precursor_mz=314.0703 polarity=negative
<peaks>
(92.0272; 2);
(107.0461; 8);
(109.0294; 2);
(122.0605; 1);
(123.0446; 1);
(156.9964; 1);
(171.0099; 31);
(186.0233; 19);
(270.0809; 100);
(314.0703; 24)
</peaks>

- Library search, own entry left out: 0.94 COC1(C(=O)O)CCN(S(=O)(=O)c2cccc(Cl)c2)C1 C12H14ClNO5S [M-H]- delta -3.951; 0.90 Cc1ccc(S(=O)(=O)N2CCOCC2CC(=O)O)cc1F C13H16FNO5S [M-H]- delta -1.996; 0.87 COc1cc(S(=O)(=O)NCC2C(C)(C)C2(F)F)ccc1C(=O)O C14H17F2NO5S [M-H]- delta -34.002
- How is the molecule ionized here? [M-H]-
- Candidate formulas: C13H17NO6S (-0.3 ppm), C14H18FNO2S2 (+4.1 ppm), C8H12F3N5O5 (-4.7 ppm), C14H13ClF3N3 (+8.1 ppm), C8H15ClFN5O5 (+9.5 ppm); 55 CHNOPSFCl formulas within 10 ppm
- Give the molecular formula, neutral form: C13H17NO6S
- Losses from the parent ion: CO2 (carbon dioxide) to 270.0809
- Suggested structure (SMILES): COc1cccc(S(=O)(=O)N2CCC(OC)(C(=O)O)C2)c1
- Which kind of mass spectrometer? Bruker timsTOF Pro 2
- CE: 20/40/60 eV combined
- Collision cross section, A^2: 164.5
